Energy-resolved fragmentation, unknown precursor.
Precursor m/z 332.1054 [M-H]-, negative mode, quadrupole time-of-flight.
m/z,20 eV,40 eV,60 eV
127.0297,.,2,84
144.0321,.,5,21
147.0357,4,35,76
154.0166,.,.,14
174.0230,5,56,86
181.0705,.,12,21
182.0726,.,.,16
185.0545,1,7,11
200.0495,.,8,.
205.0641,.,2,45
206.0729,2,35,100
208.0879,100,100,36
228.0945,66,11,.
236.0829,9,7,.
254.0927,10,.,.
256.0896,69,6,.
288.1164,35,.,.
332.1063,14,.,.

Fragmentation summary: 288.1164 C15H15FN3O2-, 256.0896 C14H11FN3O-, 254.0927 C14H12N3O2-, 228.0945 C13H11FN3-, 182.0726 C11H8N3-, 147.0357 C8H4FN2-, 144.0321 C5H6NO4-, 127.0297 C8H3N2-. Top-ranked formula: C16H16FN3O4. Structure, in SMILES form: COCC1(C(=O)O)CCCN1C(=O)c1cc(F)cc2nccnc12. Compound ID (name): 1-(7-fluoroquinoxaline-5-carbonyl)-2-(methoxymethyl)pyrrolidine-2-carboxylic acid.
